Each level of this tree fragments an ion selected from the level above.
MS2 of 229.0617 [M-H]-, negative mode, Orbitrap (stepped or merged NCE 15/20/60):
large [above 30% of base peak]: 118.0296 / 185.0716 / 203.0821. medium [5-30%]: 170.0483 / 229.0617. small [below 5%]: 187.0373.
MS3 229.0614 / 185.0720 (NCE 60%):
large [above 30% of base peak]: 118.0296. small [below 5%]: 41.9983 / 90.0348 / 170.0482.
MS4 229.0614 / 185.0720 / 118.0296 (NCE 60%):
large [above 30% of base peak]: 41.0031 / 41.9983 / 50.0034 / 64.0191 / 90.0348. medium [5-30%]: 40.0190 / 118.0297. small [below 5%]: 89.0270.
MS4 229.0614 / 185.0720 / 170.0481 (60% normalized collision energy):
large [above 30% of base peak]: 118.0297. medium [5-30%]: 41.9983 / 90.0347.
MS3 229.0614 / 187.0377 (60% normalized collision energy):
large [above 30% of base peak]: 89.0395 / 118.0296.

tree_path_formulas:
C12H9N2O3-, minus CO2 gives C11H9N2O-, minus CH3 gives C10H6N2O-
Formula: C12H10N2O3
What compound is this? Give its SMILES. COc1ccccc1-c1ncc(C(=O)O)cn1
